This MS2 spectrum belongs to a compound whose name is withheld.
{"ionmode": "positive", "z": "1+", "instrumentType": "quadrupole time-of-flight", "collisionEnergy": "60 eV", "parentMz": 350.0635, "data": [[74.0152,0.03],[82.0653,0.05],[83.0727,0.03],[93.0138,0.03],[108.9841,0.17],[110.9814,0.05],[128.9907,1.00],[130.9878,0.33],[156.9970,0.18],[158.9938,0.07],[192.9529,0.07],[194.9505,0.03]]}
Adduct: [M+H]+
Neutral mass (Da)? 349.0551
Ion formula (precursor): C14H18ClFNO4S+
Formula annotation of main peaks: 192.9529 C6H3ClFO2S+; 128.9907 C6H3ClF+; 108.9841 C6H2Cl+; 83.0727 C5H9N+; 82.0653 C5H8N+; 74.0152 C6H2+
Propose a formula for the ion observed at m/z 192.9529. C6H3ClFO2S+
Precursor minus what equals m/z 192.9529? C8H15NO2
Assigned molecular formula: C14H17ClFNO4S
Sum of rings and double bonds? 6
Which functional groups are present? ester; sulfonamide; benzene ring; piperidine; aryl fluoride; aryl chloride
Which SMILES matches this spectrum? CCOC(=O)C1CCCN(S(=O)(=O)c2cccc(Cl)c2F)C1
Give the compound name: ethyl 1-(3-chloro-2-fluorobenzenesulfonyl)piperidine-3-carboxylate
